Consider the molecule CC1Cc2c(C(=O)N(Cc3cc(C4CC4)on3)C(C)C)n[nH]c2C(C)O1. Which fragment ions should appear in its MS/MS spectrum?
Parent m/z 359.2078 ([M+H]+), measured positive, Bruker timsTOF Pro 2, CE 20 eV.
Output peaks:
139.087 2 C7H11N2O+
161.072 5 C9H9N2O+
179.082 88 C9H11N2O2+
181.134 71 C10H17N2O+
190.097 3 C10H12N3O+
208.109 28 C10H14N3O2+
250.155 24 C13H20N3O2+
299.150 25 C16H19N4O2+
317.161 100 C16H21N4O3+
341.197 5 C19H25N4O2+
359.208 62 C19H27N4O3+
